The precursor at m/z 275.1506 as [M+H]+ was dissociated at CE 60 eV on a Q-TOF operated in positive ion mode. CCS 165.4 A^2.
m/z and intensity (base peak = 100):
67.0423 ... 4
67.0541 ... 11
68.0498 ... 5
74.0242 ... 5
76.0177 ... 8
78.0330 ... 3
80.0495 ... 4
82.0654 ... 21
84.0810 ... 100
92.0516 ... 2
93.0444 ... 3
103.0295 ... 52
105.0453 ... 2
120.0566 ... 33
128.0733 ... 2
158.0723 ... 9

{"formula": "C14H18N4O2", "name": "ethyl 4-[(3-cyanopyridin-2-yl)amino]piperidine-1-carboxylate", "smiles": "CCOC(=O)N1CCC(Nc2ncccc2C#N)CC1"}
